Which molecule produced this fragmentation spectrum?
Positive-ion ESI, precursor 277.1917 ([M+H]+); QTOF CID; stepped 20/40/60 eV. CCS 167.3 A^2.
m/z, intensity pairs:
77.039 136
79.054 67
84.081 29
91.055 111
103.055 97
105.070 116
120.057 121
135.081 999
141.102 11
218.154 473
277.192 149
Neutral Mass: 276.1838
Formula: C16H24N2O2
Groups: amide; methoxy; tertiary amine; benzene ring; piperidine
Smiles: c1(OC)cc(CN2CCCCC2CC(N)=O)ccc1C
